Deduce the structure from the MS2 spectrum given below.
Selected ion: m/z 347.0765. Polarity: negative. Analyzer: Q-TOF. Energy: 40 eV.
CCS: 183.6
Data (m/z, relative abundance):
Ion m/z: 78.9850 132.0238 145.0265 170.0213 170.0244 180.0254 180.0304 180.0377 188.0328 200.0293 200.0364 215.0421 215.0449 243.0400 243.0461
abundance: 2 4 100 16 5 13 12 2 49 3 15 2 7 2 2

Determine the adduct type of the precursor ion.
[M-H]-
Neutral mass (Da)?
348.0834
Can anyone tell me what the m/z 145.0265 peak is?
C7H4F3-
Precursor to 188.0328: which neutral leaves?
C8H5N3O
Formula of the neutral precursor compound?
C16H11F3N4O2
Which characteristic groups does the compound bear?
amide, benzene ring, pyridine, trifluoromethyl
Connectivity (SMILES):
O=C(NCc1nc(-c2ccccn2)no1)c1ccc(C(F)(F)F)cc1
Chemical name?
N-{[3-(pyridin-2-yl)-1,2,4-oxadiazol-5-yl]methyl}-4-(trifluoromethyl)benzamide
